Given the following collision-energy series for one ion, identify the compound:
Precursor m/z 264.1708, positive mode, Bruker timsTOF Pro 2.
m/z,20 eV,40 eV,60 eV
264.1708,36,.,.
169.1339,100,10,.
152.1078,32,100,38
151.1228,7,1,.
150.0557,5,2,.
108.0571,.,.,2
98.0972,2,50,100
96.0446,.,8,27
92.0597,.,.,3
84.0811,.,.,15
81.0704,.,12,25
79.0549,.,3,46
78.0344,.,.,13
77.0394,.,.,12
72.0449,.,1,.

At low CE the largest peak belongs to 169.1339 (C9H17N2O+); by high CE, 98.0972 (C6H12N+) is largest.
Which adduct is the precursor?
[M+H]+
What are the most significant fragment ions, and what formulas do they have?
169.1339 C9H17N2O+; 152.1078 C9H14NO+; 98.0972 C6H12N+; 96.0446 C5H6NO+; 84.0811 C5H10N+; 81.0704 C6H9+; 79.0549 C6H7+; 78.0344 C5H4N+
Which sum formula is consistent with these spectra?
C14H21N3O2
Structure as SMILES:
NCC1CCCCN1C(=O)CCn1ccccc1=O
